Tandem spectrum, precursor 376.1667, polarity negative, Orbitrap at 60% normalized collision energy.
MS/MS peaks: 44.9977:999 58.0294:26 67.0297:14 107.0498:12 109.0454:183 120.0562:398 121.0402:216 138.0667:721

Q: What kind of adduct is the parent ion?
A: [M+HCOO]-
Q: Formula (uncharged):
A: C18H22FN3O2
Q: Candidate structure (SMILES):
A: C(c1ccccc1F)C1(O)CCN(C(=O)CCc2cnc[nH]2)CC1
